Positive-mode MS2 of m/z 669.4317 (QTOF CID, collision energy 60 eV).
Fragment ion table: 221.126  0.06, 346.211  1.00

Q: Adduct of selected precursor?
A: [2M+Na]+
Q: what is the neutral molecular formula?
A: C17H29N3O3
Q: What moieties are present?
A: amide; urea; piperidine; morpholine
Q: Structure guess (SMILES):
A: C1CC(C(=O)N2CCOCC2)CN(C(=O)NCC2CCCC2)C1
